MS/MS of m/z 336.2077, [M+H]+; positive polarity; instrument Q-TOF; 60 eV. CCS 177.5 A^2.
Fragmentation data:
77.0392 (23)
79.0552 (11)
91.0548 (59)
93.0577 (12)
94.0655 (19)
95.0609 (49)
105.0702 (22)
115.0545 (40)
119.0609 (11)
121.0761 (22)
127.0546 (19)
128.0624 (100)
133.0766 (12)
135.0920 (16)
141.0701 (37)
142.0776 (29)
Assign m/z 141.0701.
C11H9+
Diagnostic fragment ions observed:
77.0392 = phenyl
Which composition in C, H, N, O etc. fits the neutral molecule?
C21H25N3O
Structural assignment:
Cn1cc(CC2CN(C(=O)C3C4CCC3(c3ccccc3)C4)C2)cn1
